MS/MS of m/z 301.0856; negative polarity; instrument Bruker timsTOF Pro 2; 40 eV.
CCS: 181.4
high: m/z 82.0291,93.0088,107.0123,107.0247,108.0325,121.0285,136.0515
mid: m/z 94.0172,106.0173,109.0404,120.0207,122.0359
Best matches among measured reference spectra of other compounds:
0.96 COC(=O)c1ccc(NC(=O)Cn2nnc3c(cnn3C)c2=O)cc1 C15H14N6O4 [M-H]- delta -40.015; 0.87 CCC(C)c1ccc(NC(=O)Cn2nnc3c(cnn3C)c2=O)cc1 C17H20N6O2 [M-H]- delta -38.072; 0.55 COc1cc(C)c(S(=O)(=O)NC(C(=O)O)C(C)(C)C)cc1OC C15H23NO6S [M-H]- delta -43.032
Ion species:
[M-H]-
Monoisotopic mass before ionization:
302.0928
Which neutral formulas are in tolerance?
C15H23ClS2 (-0.3 ppm), C13H11FN6O2 (+0.4 ppm), C14H19ClO5 (+2.6 ppm), C15H17F3OS (-7.8 ppm), C17H15FO4 (-8.5 ppm); 54 CHNOPSFCl formulas within 10 ppm
Neutral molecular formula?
C13H11FN6O2
Proposed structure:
n1(C)ncc2c(=O)n(CC(=O)Nc3cccc(F)c3)nnc21
